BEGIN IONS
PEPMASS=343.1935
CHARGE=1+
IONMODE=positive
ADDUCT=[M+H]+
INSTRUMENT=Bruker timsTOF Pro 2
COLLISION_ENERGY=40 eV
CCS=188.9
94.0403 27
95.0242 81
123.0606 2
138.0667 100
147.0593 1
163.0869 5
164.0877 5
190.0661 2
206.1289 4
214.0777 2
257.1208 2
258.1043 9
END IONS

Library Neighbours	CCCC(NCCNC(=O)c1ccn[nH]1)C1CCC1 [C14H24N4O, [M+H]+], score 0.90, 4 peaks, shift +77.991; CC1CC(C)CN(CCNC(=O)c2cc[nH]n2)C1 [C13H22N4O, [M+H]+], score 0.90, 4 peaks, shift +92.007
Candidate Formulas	C10H26N6O7 (-0.2 ppm), C19H23FN4O (+1.9 ppm), C15H31FO5S (-4.1 ppm), C18H27FO5 (+5.8 ppm), C14H30O9 (-8.1 ppm); 42 CHNOPSFCl formulas within 10 ppm
Formula	C19H23FN4O
Groups	amide; secondary amine; benzene ring; piperazine; pyrazole; aryl fluoride
Smiles	O=C(c1ccnn1C1CCCC1)N1CCNCC1c1cccc(F)c1
Name	1-(1-cyclopentyl-1H-pyrazole-5-carbonyl)-2-(3-fluorophenyl)piperazine
